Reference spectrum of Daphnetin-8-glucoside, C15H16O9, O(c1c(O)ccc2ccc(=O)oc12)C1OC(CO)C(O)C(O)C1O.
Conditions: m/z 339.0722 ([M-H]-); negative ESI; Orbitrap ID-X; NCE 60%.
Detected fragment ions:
177.019 100
133.029 10
149.024 9
121.029 8
123.045 6
93.034 5
105.034 5
132.022 2
176.011 2
